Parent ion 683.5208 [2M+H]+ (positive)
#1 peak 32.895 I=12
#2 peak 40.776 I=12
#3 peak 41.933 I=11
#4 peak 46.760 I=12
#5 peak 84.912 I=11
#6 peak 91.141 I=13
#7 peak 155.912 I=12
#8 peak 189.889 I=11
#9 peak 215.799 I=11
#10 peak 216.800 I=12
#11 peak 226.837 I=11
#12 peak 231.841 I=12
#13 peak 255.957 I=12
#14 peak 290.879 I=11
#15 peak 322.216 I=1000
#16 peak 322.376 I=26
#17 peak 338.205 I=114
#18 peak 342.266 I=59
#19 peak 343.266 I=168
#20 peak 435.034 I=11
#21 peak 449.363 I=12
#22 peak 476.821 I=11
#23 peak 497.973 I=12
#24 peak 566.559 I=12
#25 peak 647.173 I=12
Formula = C20H31N5
Precursor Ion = C40H63N10+
Fragments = 342.266 C20H32N5+
Smiles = CC(C)N1CCN(c2cccc(NCc3cnn(C(C)C)c3)c2)CC1
Instrument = Bruker timsTOF Pro 2
Collision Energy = stepped 20/40/60 eV
Ccs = 266.7
